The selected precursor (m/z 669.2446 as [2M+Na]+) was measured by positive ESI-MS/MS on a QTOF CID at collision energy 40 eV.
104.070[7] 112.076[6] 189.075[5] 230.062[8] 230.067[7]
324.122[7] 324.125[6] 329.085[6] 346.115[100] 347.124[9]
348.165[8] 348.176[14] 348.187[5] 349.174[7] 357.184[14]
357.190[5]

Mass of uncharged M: 323.1270. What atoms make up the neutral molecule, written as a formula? C18H17N3O3. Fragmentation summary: 346.115 C18H17N3NaO3+. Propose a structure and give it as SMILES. c1cc(C(=O)O)ccc1CN(C)C(=O)Cn1ncc2ccccc21.
